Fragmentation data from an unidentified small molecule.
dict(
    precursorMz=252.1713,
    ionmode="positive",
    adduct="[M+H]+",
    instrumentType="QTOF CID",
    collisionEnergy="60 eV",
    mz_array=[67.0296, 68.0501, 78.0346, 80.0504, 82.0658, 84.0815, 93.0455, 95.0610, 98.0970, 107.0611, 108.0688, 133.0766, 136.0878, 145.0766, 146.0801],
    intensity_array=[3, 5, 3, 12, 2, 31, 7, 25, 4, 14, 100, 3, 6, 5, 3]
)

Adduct [M+H]+ -> M = 252.1713 - 1.0073 = 251.1640 Da
Formula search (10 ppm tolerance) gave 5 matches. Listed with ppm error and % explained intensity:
C10H22FN3O3 -2.0 ppm, 16%
C13H21N3O2 +2.6 ppm, 96%
C11H26NO3P -4.0 ppm, 16%
C8H22ClN7 +6.0 ppm, 16%
Given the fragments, C13H21N3O2 is the most plausible formula (+2.6 ppm; RDBE 5).
Diagnostic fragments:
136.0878 C7H10N3+, loss of C6H12O2
108.0688 C6H8N2+, loss of C7H14NO2
107.0611 C6H7N2+, loss of C7H15NO2
95.0610 C5H7N2+, loss of C8H15NO2
93.0455 C5H5N2+, loss of C8H17NO2
84.0815 C5H10N+, loss of C8H12N2O2
80.0504 C5H6N+, loss of C8H16N2O2
Identified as Cc1ccnc(CN2CC(CO)OC(C)(C)C2)n1 (molecular formula C13H21N3O2).
